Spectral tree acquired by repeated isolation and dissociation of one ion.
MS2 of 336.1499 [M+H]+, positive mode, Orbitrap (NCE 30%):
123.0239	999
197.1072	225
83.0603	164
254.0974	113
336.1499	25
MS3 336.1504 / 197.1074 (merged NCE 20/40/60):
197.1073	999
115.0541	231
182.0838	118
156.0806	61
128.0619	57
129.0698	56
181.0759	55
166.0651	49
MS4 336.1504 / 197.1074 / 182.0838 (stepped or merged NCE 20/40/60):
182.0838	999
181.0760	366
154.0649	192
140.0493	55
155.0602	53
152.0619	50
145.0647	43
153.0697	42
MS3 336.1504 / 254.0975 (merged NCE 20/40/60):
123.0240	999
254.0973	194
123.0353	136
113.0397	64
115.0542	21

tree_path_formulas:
C20H19FN3O+, minus C7H6FNO gives C13H13N2+, minus CH3 gives C12H10N2+
C20H19FN3O+, minus C4H6N2 gives C16H13FNO+
Best-fit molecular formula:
C20H18FN3O
Inferred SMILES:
Cn1cc(C2CN(C(=O)c3ccccc3F)Cc3ccccc32)cn1
